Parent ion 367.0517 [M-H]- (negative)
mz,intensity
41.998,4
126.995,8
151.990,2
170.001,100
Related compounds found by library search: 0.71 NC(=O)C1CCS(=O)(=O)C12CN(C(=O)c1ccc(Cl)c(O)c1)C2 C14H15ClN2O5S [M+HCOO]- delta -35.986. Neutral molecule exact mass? 368.0598. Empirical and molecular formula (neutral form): C16H17ClN2O4S. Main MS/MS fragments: 170.001 C7H5ClNO2-, 126.995 C6H4ClO-, 41.998 CNO-. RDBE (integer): 9. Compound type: Benzenesulfonamides. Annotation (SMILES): COc1ccc(Cl)cc1C(=O)NCCc1ccc(S(N)(=O)=O)cc1. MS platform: Orbitrap ID-X. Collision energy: 30% (normalized).
